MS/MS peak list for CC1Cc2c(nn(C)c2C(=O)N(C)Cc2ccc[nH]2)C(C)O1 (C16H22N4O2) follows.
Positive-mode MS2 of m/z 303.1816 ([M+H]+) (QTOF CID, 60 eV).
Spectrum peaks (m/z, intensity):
77.0392 10
80.0504 94 C5H6N+
82.0655 9 C5H8N+
92.0501 9 C6H6N+
93.0453 23 C5H5N2+
93.0575 24 C6H7N+
94.0656 69 C6H8N+
95.0613 78 C5H7N2+
96.0817 17
105.0453 52 C6H5N2+
106.0529 18 C6H6N2+
107.0611 11 C6H7N2+
109.0765 8 C6H9N2+
119.0620 8 C7H7N2+
120.0683 11 C7H8N2+
121.0768 100 C7H9N2+
123.0562 58 C6H7N2O+
123.0925 75 C7H11N2+
133.0765 8 C8H9N2+
149.0717 21 C8H9N2O+
CCS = 172.8
